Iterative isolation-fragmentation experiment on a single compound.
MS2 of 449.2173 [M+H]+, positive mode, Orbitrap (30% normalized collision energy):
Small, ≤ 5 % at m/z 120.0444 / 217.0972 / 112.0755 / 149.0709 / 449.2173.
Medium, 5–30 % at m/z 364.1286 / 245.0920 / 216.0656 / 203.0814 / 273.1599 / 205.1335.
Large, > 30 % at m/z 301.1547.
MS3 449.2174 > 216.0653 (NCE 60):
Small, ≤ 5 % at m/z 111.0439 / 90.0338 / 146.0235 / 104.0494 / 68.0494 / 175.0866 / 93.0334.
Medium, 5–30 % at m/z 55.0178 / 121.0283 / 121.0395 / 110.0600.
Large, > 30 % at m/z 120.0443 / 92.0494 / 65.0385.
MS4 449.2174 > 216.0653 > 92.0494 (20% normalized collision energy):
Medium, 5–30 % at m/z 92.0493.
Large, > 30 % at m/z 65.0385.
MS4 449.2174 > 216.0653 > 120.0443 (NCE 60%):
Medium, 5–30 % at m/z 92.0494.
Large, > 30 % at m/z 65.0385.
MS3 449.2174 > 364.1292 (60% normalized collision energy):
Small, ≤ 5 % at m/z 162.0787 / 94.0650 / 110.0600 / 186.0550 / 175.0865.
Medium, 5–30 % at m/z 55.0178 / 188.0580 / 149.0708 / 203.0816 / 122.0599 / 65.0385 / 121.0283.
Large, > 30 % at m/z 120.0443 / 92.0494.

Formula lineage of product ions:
C25H29N4O4+ -(C13H19N3O)-> C12H10NO3+ -(C6H4O3)-> C6H6N+
C25H29N4O4+ -(C13H19N3O)-> C12H10NO3+ -(C5H4O2)-> C7H6NO+
C25H29N4O4+ -(C5H11N)-> C20H18N3O4+
Neutral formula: C25H28N4O4. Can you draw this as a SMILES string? COc1ccccc1-c1noc(CCCC(=O)Nc2ccc(C(=O)N3CCCCC3)cc2)n1.
